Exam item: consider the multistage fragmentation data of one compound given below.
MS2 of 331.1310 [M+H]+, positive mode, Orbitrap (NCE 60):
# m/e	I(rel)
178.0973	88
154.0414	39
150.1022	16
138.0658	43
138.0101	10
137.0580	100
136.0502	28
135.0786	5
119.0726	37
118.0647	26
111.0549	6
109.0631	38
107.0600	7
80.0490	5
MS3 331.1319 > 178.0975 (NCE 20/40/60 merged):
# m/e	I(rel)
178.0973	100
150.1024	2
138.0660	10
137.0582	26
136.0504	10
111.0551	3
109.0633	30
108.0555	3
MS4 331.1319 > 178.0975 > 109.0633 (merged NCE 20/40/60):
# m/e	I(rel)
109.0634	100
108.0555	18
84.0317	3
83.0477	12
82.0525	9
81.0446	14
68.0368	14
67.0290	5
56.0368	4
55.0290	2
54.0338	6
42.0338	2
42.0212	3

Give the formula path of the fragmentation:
C17H20ClN4O+ -(C8H8ClN)-> C9H12N3O+ -(C4H5O)-> C5H7N3+
{"formula": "C17H19ClN4O", "smiles": "O=c1c(N2CCN(c3ccccc3Cl)CC2)nccn1C1CC1"}
